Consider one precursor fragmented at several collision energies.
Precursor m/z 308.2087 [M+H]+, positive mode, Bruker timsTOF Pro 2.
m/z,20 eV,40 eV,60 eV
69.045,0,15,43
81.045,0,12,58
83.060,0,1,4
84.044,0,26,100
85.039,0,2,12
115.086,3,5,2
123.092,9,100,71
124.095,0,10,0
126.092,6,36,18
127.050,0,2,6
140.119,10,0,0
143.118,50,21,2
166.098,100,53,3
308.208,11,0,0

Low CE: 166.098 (C8H12N3O+) most intense. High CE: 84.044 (C4H6NO+) most intense.
1. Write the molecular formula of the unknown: C15H25N5O2
2. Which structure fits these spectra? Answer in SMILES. CC(CNC(=O)NC1CC(=O)N(C(C)C)C1)Cn1cccn1
3. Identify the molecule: 1-[2-methyl-3-(1H-pyrazol-1-yl)propyl]-3-[5-oxo-1-(propan-2-yl)pyrrolidin-3-yl]urea
